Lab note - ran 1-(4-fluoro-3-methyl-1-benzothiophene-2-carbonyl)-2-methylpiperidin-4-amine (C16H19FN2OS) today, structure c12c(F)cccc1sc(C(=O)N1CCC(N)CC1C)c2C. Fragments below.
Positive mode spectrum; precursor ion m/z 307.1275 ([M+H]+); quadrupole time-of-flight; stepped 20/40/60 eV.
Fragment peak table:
+++ [over 30%]: 193.013, 165.018 | ++ [5 to 30%]: 307.128, 145.012 | + [up to 5%]: 290.101, 121.046
Collision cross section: 169.1
